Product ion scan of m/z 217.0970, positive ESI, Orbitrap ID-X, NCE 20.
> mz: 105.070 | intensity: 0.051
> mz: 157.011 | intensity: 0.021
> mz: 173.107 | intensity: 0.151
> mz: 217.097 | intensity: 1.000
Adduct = [M+H]+
Candidate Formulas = C12H12N2O2 (-0.7 ppm), C9H16ClF3 (+2.1 ppm), C7H13ClN6 (+3.2 ppm)
Formula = C12H12N2O2
Groups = carboxylic acid, benzene ring, pyrazole
Smiles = c1(C(=O)O)c(C)nn(-c2ccccc2)c1C
Name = 3,5-Dimethyl-1-phenyl-1H-pyrazole-4-carboxylic acid
